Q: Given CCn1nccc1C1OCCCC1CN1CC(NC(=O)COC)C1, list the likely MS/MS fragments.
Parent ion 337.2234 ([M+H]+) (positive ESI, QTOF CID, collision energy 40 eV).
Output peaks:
70.068 <4>
81.045 <11>
86.058 <14>
95.059 <5>
109.075 <6>
114.057 <5>
125.068 <3>
135.093 <9>
157.098 <100>
163.123 <3>
179.120 <5>
181.133 <43>
191.125 <4>
CCS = 173.3
